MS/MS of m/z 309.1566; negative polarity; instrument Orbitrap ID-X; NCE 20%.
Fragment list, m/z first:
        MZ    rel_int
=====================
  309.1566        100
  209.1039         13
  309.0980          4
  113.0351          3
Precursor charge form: [M-H]-
Which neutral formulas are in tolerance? C14H22N4O4 (-0.7 ppm), C14H30O3S2 (+0.8 ppm), C14H28ClFN2S (-2.3 ppm), C13H26O8 (+3.6 ppm), C14H25ClF2N2O (+4.9 ppm); 11 CHNOPSFCl formulas within 5 ppm
Give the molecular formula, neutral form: C14H22N4O4
Annotation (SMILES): C(=O)(OCC)c1n[nH]nc1C1CCCN1C(=O)COCCC
